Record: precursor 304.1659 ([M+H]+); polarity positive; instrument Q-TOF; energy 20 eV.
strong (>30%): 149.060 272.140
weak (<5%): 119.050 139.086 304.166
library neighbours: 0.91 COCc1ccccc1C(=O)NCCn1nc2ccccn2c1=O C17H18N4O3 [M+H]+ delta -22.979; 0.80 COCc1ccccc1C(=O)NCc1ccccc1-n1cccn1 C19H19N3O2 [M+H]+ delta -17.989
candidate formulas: C8H23ClFN7O2 (+0.1 ppm), C16H21N3O3 (+1.1 ppm), C9H21N9OS (-1.2 ppm), C13H25ClF3NO (+3.1 ppm), C14H20F3N3O (+9.2 ppm); 20 CHNOPSFCl formulas within 10 ppm
formula: C16H21N3O3
precursor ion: C16H22N3O3+
neutral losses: CH4O (methanol) to 272.140
rdbe: 8
groups: amide, methoxy, urea, benzene ring, piperidine
smiles: COCc1ccccc1C(=O)N1CCC2C(C1)NC(=O)N2C
